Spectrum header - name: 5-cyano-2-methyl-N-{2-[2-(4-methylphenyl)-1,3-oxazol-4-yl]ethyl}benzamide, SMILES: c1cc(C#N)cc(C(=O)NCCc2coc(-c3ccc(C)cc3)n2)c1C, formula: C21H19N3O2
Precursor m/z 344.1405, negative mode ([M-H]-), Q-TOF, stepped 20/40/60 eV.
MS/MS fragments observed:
116.0512 83
131.0502 3
169.0409 7
227.0833 38
344.1414 100
Ion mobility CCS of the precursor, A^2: 194.9
